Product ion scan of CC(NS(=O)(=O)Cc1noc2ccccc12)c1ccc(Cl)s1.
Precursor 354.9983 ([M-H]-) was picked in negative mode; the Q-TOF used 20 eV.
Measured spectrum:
Mz 354.998 Int 0.76 [C14H12ClN2O3S2-] | Mz 307.032 Int 0.08 | Mz 291.036 Int 1.00 | Mz 255.059 Int 0.28 | Mz 237.034 Int 0.09 [C10H9N2O3S-] | Mz 227.052 Int 0.08 | Mz 223.961 Int 0.07 [C6H7ClNO2S2-] | Mz 212.030 Int 0.21 | Mz 148.040 Int 0.08 | Mz 118.037 Int 0.17 | Mz 117.034 Int 0.12 [C8H5O-] | Mz 106.042 Int 0.12
Ion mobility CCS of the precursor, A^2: 184.4
